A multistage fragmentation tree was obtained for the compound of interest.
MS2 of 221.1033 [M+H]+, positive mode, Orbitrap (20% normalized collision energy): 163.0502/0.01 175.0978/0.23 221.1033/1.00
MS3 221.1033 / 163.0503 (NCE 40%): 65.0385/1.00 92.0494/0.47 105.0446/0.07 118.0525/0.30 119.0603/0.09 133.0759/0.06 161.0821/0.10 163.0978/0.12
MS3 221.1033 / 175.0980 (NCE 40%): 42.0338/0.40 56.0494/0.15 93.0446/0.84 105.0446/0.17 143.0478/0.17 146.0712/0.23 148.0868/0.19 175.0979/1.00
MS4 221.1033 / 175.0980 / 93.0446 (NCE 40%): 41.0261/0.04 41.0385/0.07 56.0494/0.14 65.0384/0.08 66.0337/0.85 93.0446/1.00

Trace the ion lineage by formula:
C10H13N4O2+, minus C2H6N2 gives C8H7N2O2+
C10H13N4O2+, minus CH2O2 gives C9H11N4+, minus C4H6N2 gives C5H5N2+
Q: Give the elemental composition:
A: C10H12N4O2
Q: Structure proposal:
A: Cc1nn(C)cc1-c1ccn(CC(=O)O)n1
